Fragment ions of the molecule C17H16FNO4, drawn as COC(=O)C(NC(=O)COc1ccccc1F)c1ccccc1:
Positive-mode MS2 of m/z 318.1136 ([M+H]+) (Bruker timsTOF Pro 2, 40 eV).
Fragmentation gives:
77.0389 12 C6H5+
91.0548 35 C7H7+
93.0703 3 C7H9+
95.0297 11 C6H4F+
97.0453 29 C6H6F+
105.0341 3
106.0656 22 C7H8N+
118.0658 21
121.0653 100 C8H9O+
125.0403 54 C7H6FO+
149.0602 10 C9H9O2+
201.0714 4
CCS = 169.4
